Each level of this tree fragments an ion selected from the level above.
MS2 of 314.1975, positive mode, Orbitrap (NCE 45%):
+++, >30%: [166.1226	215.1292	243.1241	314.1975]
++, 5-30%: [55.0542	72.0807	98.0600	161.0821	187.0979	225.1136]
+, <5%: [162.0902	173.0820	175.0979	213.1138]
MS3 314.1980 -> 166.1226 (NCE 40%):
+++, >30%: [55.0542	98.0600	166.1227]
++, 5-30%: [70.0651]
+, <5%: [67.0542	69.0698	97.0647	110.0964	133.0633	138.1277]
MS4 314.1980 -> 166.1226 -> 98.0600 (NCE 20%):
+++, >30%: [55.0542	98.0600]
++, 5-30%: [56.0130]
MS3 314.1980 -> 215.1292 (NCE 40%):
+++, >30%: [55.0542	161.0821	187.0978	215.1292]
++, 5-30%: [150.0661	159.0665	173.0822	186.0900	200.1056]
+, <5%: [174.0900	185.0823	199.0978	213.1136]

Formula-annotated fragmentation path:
C17H24N5O+ -(C7H8N4)-> C10H16NO+ -(C5H8)-> C5H8NO+
C17H24N5O+ -(C5H9NO)-> C12H15N4+
- What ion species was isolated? [M+H]+
- Formula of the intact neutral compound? C17H23N5O
- Proposed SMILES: N1(c2ccnc3c2cnn3C)CCC(C(=O)N2CCCC2)CC1
